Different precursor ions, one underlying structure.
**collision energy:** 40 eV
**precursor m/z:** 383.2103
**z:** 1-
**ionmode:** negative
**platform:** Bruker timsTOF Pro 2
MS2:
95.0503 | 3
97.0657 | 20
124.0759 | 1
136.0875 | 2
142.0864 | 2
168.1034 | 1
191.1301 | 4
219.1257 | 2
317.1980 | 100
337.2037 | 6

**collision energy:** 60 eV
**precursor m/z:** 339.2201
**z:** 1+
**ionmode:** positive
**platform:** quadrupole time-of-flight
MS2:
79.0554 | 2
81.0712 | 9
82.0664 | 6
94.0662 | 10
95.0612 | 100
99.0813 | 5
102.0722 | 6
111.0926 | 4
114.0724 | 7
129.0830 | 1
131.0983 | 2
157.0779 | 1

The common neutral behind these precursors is 338.2121 from 383.2103 as [M+HCOO]-, 338.2128 from 339.2201 as [M+H]+.
Empirical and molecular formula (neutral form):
C17H27FN4O2
Major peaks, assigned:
from the [M+HCOO]- precursor, 337.2037 C17H26FN4O2-; 317.1980 C17H25N4O2-; 191.1301 C10H15N4-; 97.0657 C6H9O-; 95.0503 C6H7O-
Canonical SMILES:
Cn1ccnc1CN1CC(F)CC1CNC(=O)C1(O)CCCCC1
